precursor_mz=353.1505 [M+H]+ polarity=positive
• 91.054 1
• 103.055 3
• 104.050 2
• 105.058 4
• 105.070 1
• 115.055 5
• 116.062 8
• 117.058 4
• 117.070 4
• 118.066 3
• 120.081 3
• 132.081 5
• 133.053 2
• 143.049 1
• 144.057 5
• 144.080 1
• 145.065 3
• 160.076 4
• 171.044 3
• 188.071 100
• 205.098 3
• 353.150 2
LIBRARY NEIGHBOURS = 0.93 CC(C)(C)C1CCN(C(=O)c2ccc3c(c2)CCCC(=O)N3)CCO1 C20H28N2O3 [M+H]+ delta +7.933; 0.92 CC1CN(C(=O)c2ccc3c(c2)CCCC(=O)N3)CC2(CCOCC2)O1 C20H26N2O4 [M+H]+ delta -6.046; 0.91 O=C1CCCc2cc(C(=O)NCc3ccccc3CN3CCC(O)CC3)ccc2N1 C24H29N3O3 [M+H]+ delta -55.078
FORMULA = C20H20N2O4
SMILES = CC(NC(=O)c1ccc2c(c1)CCCC(=O)N2)(C(=O)O)c1ccccc1
INSTRUMENT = Bruker timsTOF Pro 2
COLLISION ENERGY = stepped 20/40/60 eV
CCS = 189.6
